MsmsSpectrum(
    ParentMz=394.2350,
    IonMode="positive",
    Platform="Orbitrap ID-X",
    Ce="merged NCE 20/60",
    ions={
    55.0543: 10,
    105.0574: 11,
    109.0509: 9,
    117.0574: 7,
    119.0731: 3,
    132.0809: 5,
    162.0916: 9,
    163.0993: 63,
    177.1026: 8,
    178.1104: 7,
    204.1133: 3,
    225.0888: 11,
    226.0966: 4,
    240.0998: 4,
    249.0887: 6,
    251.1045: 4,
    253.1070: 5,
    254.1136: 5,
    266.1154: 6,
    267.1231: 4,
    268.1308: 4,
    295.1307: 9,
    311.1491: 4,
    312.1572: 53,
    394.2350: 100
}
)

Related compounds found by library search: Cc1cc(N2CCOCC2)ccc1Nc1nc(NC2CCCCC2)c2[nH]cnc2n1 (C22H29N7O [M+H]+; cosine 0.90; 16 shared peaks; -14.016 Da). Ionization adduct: [M+H]+. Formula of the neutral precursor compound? C21H27N7O. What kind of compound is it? Morpholines. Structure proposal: c1nc2nc(Nc3ccc(N4CCOCC4)cc3)nc(NC3CCCCC3)c2[nH]1. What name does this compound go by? Reversine.
